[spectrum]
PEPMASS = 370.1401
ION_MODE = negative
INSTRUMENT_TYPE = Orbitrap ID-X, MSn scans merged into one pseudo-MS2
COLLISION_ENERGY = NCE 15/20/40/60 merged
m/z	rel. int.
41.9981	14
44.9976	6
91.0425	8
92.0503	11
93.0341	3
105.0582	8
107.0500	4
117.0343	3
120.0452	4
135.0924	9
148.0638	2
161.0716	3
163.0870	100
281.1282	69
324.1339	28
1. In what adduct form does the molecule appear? [M+HCOO]-
2. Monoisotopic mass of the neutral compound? 325.1426
3. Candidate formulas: C10H20F5N3O3 (-1.8 ppm), C18H19N3O3 (-2.3 ppm), C11H16FN9O2 (+2.5 ppm); 20 CHNOPSFCl formulas within 5 ppm
4. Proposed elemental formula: C18H19N3O3
5. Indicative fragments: 41.9981 = cyanate
6. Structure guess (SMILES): c1(C(=O)N(C)C)cccc(NC(=O)NC2COc3ccccc32)c1
